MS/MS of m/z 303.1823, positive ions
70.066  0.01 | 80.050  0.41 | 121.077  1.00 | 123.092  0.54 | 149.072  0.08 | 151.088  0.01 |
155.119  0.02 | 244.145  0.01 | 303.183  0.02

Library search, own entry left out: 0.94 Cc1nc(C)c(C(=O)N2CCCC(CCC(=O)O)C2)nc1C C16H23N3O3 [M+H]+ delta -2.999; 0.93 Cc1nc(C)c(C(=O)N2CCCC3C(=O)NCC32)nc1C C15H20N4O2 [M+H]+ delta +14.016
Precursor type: [M+H]+
Possible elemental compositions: C8H24ClFN8O (+1.5 ppm), C16H22N4O2 (+2.5 ppm), C11H22F4N4O (+6.8 ppm); 16 CHNOPSFCl formulas within 10 ppm
What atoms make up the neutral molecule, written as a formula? C16H22N4O2
Note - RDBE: 8
Common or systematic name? (4aR,7aS)-6-methyl-1-(3,5,6-trimethylpyrazine-2-carbonyl)-octahydro-1H-pyrrolo[3,4-b]pyridin-5-one
Report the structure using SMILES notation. Cc1nc(C)c(C(=O)N2CCCC3C(=O)N(C)CC32)nc1C
MS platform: Bruker timsTOF Pro 2
Collision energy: 40 eV
CCS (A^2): 168.4
